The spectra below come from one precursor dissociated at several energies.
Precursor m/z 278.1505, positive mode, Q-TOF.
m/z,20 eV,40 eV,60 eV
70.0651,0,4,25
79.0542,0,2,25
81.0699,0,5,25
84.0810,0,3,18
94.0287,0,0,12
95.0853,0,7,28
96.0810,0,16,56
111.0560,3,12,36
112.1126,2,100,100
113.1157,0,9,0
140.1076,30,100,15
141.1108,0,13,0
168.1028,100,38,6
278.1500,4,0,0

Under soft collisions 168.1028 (C9H14NO2+) leads; under hard collisions 112.1126 (C7H14N+) leads.
Ion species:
[M+H]+
Fragmentation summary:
168.1028 C9H14NO2+; 140.1076 C8H14NO+; 112.1126 C7H14N+; 111.0560 C5H7N2O+; 96.0810 C6H10N+; 95.0853 C7H11+; 94.0287 C5H4NO+; 84.0810 C5H10N+
Based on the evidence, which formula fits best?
C14H19N3O3
In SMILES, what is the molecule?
O=C(CN1CCCCCCC1=O)Nc1ncccc1O
